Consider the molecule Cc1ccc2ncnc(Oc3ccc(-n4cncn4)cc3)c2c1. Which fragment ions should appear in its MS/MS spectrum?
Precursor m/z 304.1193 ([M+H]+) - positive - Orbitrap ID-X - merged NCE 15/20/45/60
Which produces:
[79.0539, 20] [95.0488, 5]
[106.0649, 44] [116.0492, 5]
[134.0599, 18] [144.0442, 7]
[144.0557, 4] [304.1193, 100]
